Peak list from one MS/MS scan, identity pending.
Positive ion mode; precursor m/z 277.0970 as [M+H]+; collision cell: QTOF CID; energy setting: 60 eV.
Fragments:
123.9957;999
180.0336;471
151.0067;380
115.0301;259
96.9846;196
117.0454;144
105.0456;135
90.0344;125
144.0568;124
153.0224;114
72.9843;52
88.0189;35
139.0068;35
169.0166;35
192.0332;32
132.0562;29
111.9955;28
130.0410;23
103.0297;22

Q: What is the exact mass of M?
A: 276.0890
Q: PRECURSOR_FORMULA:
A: C12H14ClN6+
Q: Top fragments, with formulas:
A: 180.0336 C8H7ClN3+; 153.0224 C7H6ClN2+; 151.0067 C7H4ClN2+; 123.9957 C6H3ClN+; 117.0454 C7H5N2+; 105.0456 C6H5N2+; 90.0344 C6H4N+; 88.0189 C6H2N+
Q: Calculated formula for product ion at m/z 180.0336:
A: C8H7ClN3+
Q: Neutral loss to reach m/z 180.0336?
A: C4H7N3
Q: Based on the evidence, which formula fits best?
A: C12H13ClN6
Q: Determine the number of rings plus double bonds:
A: 9
Q: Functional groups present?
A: aniline nitrogen, nitrile, pyridine, aryl chloride
Q: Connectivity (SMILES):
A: Cc1nc(NCCCn2ccnn2)c(Cl)cc1C#N
